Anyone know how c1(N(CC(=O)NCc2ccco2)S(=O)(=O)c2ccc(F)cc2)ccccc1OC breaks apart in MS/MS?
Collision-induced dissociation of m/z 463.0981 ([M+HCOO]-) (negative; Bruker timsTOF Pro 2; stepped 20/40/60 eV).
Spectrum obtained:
intense	158.993 [C6H4FO2S-]; 417.093 [C20H18FN2O5S-]
moderate	95.030 [C6H4F-]; 174.003 [C6H5FNO2S-]; 337.066 [C15H14FN2O4S-]; 337.073
faint	107.039; 201.057; 202.087; 257.094; 265.020; 280.045 [C13H11FNO3S-]; 326.141; 418.088
